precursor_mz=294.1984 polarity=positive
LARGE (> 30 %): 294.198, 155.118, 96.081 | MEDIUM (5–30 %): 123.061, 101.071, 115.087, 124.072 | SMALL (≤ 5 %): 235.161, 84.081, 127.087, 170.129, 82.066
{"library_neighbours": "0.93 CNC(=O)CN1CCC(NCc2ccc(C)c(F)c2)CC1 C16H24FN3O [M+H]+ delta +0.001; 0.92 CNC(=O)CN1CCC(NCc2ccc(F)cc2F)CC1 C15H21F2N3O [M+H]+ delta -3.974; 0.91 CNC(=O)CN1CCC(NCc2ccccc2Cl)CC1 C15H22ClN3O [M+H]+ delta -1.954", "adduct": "[M+H]+", "candidate_formulas": "C13H25F2N3O2 (-1.2 ppm), C16H24FN3O (+2.7 ppm), C11H27N5O2S (+8.8 ppm); 10 CHNOPSFCl formulas within 10 ppm", "formula": "C16H24FN3O", "smiles": "CNC(=O)CN1CCC(NCc2ccc(F)c(C)c2)CC1", "instrument": "Bruker timsTOF Pro 2", "collision_energy": "20 eV", "ccs": "172.2"}
